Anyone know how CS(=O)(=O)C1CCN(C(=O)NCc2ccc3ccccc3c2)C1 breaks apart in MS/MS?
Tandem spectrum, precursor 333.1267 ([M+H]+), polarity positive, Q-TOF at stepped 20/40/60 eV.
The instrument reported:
strong (>30%): 141.0707 [C11H9+] 150.0592 [C5H12NO2S+]
medium (5-30%): 115.0551 176.0386 [C6H10NO3S+] 333.1279 [C17H21N2O3S+]
weak (<5%): 70.0663 [C4H8N+] 121.0324 [C4H9O2S+] 205.0649
